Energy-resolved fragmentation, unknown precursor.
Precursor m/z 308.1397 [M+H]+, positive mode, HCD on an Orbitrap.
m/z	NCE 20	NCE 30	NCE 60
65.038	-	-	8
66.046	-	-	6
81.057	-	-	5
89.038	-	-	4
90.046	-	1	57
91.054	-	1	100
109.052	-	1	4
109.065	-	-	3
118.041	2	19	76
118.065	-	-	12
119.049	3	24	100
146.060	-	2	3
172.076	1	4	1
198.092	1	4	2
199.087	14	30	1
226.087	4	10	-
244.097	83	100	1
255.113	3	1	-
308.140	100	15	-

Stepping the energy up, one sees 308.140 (C18H18N3O2+) lose its lead to 91.054 (C7H7+).
Q: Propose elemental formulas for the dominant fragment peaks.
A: 199.087 C12H11N2O+, 119.049 C8H7O+, 118.065 C8H8N+, 91.054 C7H7+, 90.046 C7H6+
Q: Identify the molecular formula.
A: C18H17N3O2
Q: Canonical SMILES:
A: Cc1ccc(OCc2cccc(C(=O)N3CC(C#N)C3)c2)cn1
